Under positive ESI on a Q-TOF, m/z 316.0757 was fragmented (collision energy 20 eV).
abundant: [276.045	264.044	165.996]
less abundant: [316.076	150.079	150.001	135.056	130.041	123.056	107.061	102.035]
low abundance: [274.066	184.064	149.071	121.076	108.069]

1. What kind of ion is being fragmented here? [M+H]+
2. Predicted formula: C15H13N3O3S
3. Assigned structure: CC#CCN(c1cc(C)on1)S(=O)(=O)c1cccc(C#N)c1
